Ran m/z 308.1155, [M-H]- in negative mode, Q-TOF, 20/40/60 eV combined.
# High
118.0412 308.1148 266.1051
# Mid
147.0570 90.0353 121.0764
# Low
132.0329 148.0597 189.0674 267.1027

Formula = C16H15N5O2
Smiles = CC(=O)Nc1ccc(C)cc1NC(=O)c1cnn2ncccc12
